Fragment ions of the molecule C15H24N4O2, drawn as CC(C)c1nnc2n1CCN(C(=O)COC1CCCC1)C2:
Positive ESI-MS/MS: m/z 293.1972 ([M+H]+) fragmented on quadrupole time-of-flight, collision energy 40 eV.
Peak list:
Big peaks (30-100%):
124.0873 167.1297
Mid-size peaks (5-30%):
69.0698 112.0873 150.1031 165.1140 179.1299 225.1351 293.1964
Small peaks (0-5%):
70.0653 195.1236
Ion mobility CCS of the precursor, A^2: 172.2
